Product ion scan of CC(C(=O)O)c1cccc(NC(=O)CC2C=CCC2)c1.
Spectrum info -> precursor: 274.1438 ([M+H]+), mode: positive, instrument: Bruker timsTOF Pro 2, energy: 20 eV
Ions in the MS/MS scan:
[81.0705, 22%]
[122.0967, 18%]
[146.0602, 4%]
[148.0761, 4%]
[186.1282, 3%]
[192.0657, 4%]
[228.1386, 100%]
[274.1442, 11%]
